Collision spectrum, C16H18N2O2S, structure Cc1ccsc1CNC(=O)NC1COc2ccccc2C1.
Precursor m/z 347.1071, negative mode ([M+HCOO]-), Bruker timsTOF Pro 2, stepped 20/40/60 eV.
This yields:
97.012 3
106.042 6
107.050 17
121.065 3
148.076 40
169.044 42
258.095 6
301.100 100
CCS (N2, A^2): 196.1
